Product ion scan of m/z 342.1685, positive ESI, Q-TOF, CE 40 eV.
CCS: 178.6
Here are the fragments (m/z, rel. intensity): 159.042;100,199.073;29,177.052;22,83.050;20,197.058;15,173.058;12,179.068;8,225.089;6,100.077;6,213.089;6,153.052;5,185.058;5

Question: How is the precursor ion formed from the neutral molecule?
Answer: [M+H]+
Question: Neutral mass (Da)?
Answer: 341.1603
Question: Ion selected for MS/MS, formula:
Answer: C18H23F3NO2+
Question: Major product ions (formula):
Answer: 225.089 C13H12F3+; 213.089 C12H12F3+; 199.073 C11H10F3+; 197.058 C11H8F3+; 173.058 C9H8F3+; 159.042 C8H6F3+; 100.077 C5H10NO+; 83.050 C5H7O+
Question: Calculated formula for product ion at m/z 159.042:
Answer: C8H6F3+
Question: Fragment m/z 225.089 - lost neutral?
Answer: C5H11NO2
Question: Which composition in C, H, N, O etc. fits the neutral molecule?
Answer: C18H22F3NO2
Question: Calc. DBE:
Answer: 7
Question: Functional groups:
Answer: amide, benzene ring, trifluoromethyl
Question: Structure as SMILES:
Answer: CC1CC1C(=O)NC(c1cccc(C(F)(F)F)c1)C1CCOCC1
Question: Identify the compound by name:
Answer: 2-methyl-N-[(oxan-4-yl)[3-(trifluoromethyl)phenyl]methyl]cyclopropane-1-carboxamide
